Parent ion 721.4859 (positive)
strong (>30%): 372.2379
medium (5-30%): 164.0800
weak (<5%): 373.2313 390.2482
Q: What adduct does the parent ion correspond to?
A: [2M+Na]+
Q: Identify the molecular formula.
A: C18H31N5O2
Q: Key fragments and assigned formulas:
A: 372.2379 C18H31N5NaO2+, 164.0800 C6H11N3NaO+
Q: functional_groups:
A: tertiary amine, urea, piperidine
Q: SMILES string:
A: CCc1noc(CN(C)C(=O)NC2CCN(CC3CCCC3)CC2)n1
Q: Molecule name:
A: 1-[1-(cyclopentylmethyl)piperidin-4-yl]-3-[(3-ethyl-1,2,4-oxadiazol-5-yl)methyl]-3-methylurea
Q: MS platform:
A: Bruker timsTOF Pro 2
Q: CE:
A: 60 eV
Q: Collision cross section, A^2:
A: 281.1
